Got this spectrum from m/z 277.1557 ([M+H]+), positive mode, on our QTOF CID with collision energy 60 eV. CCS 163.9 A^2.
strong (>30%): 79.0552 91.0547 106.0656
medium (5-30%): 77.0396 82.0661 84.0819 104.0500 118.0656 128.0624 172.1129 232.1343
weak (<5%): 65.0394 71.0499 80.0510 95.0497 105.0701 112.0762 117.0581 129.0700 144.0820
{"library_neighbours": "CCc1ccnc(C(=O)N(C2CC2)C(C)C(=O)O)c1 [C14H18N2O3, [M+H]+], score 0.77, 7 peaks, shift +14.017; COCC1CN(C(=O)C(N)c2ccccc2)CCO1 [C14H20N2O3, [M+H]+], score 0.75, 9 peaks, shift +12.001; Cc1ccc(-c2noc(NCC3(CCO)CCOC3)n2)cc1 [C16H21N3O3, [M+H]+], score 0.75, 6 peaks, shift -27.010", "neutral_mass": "276.1474", "candidate_formulas": "C15H20N2O3 (+3.7 ppm), C10H21ClN6O (+6.8 ppm), C12H24N2O3S (-8.5 ppm); 14 CHNOPSFCl formulas within 10 ppm", "formula": "C15H20N2O3", "fragments": "106.0656 C7H8N+, 91.0547 C7H7+, 82.0661 C5H8N+, 79.0552 C6H7+, 77.0396 C6H5+", "smiles": "COC(=O)C1CCN(C(=O)C(N)c2ccccc2)CC1"}
